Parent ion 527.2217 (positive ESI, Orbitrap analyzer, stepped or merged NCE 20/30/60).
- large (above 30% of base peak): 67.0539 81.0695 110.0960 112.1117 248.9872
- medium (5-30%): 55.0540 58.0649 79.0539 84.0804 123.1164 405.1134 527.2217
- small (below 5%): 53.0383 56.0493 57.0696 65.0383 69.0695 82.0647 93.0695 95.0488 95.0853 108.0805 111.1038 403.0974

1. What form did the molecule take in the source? [M]+
2. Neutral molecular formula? C30H37Cl2N2O2+
3. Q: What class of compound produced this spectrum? 1-benzopyrans
4. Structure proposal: CC[N+]1(CC2=CCCCCCC2)CCC(NC(=O)C2c3cc(Cl)ccc3Oc3ccc(Cl)cc32)CC1
